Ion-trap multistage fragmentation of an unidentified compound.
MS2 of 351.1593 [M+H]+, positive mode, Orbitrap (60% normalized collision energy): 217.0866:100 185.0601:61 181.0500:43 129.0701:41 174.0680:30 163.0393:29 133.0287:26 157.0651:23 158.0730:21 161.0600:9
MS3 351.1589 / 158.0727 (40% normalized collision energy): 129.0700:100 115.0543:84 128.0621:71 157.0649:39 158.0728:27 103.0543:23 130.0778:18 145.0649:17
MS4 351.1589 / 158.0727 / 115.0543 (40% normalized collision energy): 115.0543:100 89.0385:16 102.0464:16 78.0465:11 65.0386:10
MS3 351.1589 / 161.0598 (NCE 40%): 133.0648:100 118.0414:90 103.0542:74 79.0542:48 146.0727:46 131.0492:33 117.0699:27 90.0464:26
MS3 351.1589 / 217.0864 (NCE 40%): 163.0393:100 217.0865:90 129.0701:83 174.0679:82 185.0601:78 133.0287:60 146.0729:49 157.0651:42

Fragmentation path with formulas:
C22H23O4+, minus C11H13O3 gives C11H10O+, minus C2H3O gives C9H7+
C22H23O4+, minus C12H14O2 gives C10H9O2+
C22H23O4+, minus C9H10O gives C13H13O3+
What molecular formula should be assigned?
C22H22O4
So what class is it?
Organoheterocyclic compounds > Benzopyrans > 1-benzopyrans
Structure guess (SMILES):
COc1ccc(C=CC(=O)c2ccc(OC)c3c2OC(C)(C)C=C3)cc1
Name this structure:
Millepachine
